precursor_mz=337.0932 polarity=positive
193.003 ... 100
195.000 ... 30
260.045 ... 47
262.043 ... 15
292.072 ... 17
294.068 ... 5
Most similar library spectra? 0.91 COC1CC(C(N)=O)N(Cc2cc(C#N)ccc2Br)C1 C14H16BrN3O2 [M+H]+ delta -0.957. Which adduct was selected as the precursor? [M+H]+. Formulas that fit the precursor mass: C9H13F5N4O4 (+0.7 ppm), C14H16ClF3N2O2 (+2.0 ppm), C19H19Cl2F (+3.4 ppm); 94 CHNOPSFCl formulas within 10 ppm. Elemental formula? C14H16ClF3N2O2. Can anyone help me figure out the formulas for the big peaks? 292.072 C13H14ClF3NO+; 260.045 C12H10ClF3N+; 193.003 C8H5ClF3+. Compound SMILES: COC1CC(C(N)=O)N(Cc2cc(C(F)(F)F)ccc2Cl)C1. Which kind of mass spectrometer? Bruker timsTOF Pro 2. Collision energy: 40 eV. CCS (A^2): 168.3.
